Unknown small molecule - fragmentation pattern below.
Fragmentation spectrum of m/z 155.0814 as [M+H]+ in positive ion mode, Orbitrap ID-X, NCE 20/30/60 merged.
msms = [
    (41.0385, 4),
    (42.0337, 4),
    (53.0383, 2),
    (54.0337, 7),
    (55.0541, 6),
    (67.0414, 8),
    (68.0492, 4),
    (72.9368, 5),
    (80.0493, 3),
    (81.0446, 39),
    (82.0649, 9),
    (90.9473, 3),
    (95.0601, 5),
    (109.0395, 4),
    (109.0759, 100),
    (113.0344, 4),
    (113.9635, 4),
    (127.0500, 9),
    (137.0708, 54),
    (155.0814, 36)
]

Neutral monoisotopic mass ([M+H]+): 155.0814 - 1.0073 = 154.0741 Da
Exactly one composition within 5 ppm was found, C7H10N2O2, at -0.7 ppm and RDBE 4.
Candidate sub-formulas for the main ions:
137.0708 C7H9N2O+, loss of water (H2O)
109.0759 C6H9N2+, loss of formic acid (or H2O + CO) (CH2O2)
109.0395 C5H5N2O+, loss of C2H6O
95.0601 C5H7N2+, loss of C2H4O2
81.0446 C4H5N2+, loss of C3H6O2
55.0541 C4H7+, loss of C3H4N2O2
41.0385 C3H5+, loss of C4H6N2O2
Give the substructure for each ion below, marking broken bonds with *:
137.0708 *C(=O)C(C)Cc1cnc[nH]1
109.0759 *C(C)Cc1cnc[nH]1
95.0601 *C(*)Cc1cnc[nH]1
81.0446 *Cc1cnc[nH]1
State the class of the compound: Organoheterocyclic compounds > Azoles
Match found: C7H10N2O2 / CC(Cc1cnc[nH]1)C(=O)O
